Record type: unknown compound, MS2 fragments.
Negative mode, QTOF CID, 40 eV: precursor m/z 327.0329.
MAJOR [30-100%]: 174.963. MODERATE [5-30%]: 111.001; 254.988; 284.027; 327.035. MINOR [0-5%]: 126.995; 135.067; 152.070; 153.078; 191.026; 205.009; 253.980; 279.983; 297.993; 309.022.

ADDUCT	[M-H]-
FRAGMENTS	284.027 C11H11ClN3O2S-, 174.963 C6H4ClO2S-, 111.001 C6H4Cl-
FORMULA	C12H13ClN4O3S
RDBE	8
GROUPS	amide, aniline nitrogen, sulfonamide, benzene ring, pyrazole, aryl chloride
SMILES	C(C)n1cc(NS(=O)(=O)c2cccc(Cl)c2)c(C(N)=O)n1
